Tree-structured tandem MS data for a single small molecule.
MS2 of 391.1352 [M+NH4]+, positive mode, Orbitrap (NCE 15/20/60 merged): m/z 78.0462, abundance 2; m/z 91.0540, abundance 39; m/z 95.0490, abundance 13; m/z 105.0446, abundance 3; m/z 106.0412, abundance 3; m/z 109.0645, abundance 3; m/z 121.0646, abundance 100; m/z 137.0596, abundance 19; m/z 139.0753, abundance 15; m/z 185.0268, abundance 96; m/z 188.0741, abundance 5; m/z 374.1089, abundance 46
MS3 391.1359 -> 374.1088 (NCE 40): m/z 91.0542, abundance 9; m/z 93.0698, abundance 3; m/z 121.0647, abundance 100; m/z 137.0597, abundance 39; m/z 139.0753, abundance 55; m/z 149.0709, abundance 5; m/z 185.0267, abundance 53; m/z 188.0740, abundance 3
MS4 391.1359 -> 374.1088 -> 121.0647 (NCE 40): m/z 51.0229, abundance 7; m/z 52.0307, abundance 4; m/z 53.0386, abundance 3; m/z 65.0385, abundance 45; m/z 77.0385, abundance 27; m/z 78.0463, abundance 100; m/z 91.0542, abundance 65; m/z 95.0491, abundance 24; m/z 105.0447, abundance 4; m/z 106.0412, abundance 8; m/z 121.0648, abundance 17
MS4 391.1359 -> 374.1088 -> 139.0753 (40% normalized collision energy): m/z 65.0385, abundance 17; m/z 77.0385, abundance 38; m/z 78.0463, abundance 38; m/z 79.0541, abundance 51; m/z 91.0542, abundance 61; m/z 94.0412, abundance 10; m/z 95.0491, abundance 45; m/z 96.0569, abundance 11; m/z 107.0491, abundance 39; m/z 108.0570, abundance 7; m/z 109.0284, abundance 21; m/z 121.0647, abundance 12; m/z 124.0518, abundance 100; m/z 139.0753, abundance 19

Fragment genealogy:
C16H27N2O5S2+ -(H3N)-> C16H24NO5S2+ -(C8H15NO4S2)-> C8H9O+
Formula: C16H23NO5S2. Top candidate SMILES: COc1ccc(S(=O)(=O)N2CCCC3(CCS(=O)(=O)C3)C2)c(C)c1.
